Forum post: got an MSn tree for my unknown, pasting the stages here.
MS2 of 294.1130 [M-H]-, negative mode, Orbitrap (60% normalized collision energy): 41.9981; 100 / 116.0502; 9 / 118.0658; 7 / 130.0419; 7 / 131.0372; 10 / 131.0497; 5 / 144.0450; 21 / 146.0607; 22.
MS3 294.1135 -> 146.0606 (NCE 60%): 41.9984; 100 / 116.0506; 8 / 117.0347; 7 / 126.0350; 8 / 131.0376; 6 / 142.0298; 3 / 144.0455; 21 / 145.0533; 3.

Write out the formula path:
C18H16NO3- -(C9H8O2)-> C9H8NO-
Molecular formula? C18H17NO3. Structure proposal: c12ccccc1CC2C(=O)NCCc1ccc(C(=O)O)cc1.
